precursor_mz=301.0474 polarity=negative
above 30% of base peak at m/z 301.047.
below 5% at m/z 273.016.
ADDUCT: [M-H]-
CANDIDATE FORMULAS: C15H14N2OS2 (-0.3 ppm), C14H16ClFO2S (+1.1 ppm), C8H12F2N2O8 (-5.0 ppm); 32 CHNOPSFCl formulas within 5 ppm
FORMULA: C15H14N2OS2
SMILES: CCn1c(=S)[nH]c2scc(-c3ccc(C)cc3)c2c1=O
INSTRUMENT: Orbitrap ID-X
COLLISION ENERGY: 20% (normalized)
